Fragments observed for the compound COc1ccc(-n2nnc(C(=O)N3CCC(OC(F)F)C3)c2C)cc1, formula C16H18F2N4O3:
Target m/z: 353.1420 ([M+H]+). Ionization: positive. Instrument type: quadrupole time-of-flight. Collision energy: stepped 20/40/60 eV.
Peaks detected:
(116.051,30) [C5H7FNO+]; (117.058,31); (122.061,14); (145.053,40); (147.069,23); (148.076,18); (160.076,25); (162.092,12); (164.053,28) [C6H8F2NO2+]; (173.049,40); (188.072,100); (190.087,20); (216.077,26); (257.129,21); (285.135,18); (353.143,16) [C16H19F2N4O3+]
Collision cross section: 181.8
